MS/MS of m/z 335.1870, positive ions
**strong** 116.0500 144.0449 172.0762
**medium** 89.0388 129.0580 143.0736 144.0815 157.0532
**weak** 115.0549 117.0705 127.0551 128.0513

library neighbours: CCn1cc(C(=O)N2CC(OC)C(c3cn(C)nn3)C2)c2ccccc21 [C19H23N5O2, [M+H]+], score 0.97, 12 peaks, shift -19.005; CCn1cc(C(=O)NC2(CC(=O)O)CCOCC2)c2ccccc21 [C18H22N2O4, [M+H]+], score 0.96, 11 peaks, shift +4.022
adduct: [M+H]+
formula: C20H22N4O
smiles: CCn1cc(C(=O)N2CCN(c3ccccn3)CC2)c2ccccc21
instrument: Bruker timsTOF Pro 2
collision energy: 60 eV
ccs: 177.8
